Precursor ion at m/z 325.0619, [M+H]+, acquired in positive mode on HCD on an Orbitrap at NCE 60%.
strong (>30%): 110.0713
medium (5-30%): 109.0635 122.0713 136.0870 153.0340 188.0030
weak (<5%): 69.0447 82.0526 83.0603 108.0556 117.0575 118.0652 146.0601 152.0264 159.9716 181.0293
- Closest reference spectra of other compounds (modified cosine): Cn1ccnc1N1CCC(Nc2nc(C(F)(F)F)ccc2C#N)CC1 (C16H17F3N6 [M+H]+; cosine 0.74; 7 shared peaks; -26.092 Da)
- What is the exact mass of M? 324.0545
- Formulas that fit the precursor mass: C14H14Cl2N4O (+0.5 ppm), C15H11F3N2OS (+0.6 ppm), C11H14ClF5O3 (-1.7 ppm), C19H13ClO3 (-2.2 ppm), C11H13N6O2PS (-3.7 ppm); 50 CHNOPSFCl formulas within 5 ppm
- Chemical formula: C14H14Cl2N4O
- Fragment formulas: 188.0030 C8H8Cl2N+; 136.0870 C7H10N3+; 122.0713 C6H8N3+; 110.0713 C5H8N3+; 109.0635 C5H7N3+
- Number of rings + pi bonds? 9
- SMILES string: CC(C(=O)Nc1cc(Cl)ccc1Cl)N1CCn2ccnc21
